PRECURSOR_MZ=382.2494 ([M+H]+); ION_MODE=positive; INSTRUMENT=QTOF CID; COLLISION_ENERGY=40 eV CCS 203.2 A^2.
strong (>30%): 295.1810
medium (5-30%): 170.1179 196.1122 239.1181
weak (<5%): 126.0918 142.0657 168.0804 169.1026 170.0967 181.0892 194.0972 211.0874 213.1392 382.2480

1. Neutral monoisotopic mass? 381.2416
2. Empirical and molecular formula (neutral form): C23H31N3O2
3. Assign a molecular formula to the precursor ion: C23H32N3O2+
4. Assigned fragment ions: 295.1810 C19H23N2O+, 239.1181 C15H15N2O+, 211.0874 C13H11N2O+, 196.1122 C14H14N+, 170.1179 C9H16NO2+
5. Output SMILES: O=C(CCCCN1CCOCC1)N1CCC(c2cccc3cnccc23)CC1
6. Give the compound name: 1-[4-(isoquinolin-5-yl)piperidin-1-yl]-5-(morpholin-4-yl)pentan-1-one
